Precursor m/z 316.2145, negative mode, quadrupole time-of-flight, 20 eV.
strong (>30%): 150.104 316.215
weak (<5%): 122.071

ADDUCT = [M-H]-
FORMULA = C17H27N5O
FRAGMENTS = 150.104 C8H12N3-
GROUPS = tertiary amine; urea; piperidine; pyrazole
SMILES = Cn1nc(C2CCC2)cc1NC(=O)NC1CCN(C2CC2)CC1
